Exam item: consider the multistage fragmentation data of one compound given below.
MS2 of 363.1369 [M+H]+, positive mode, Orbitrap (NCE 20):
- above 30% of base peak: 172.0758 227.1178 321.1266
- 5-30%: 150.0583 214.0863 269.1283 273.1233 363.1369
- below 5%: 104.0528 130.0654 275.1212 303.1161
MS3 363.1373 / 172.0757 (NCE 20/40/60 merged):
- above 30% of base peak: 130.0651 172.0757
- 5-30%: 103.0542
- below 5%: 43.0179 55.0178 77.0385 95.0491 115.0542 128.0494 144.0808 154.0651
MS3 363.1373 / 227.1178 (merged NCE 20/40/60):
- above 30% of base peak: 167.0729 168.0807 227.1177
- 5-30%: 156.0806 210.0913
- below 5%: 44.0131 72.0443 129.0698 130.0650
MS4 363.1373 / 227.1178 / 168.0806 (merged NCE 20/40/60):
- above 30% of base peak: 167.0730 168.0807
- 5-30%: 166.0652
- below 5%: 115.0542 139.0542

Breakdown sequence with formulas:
C18H23N2O4S+, minus C7H13NO3S gives C11H10NO+
C18H23N2O4S+, minus C4H8O3S gives C14H15N2O+, minus C2H5NO gives C12H10N+
Formula	C18H22N2O4S
Smiles	C(=O)(CCn1cc(C(C)=O)c2ccccc21)NC(CCSC)C(=O)O
